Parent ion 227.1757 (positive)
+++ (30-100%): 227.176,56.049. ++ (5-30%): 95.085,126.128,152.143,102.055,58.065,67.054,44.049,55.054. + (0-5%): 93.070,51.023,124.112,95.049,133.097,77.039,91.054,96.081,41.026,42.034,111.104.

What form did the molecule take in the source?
[M+H]+
Monoisotopic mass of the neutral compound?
226.1681
Which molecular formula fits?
C12H22N2O2
Which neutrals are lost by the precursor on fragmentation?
C2H5NO2 (glycine) to 152.143
Elucidated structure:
CN1CCN(CC(=O)O)C2(CCCCC2)C1
MS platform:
Orbitrap ID-X, MSn scans merged into one pseudo-MS2
CE:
stepped or merged NCE 20/40/45/60
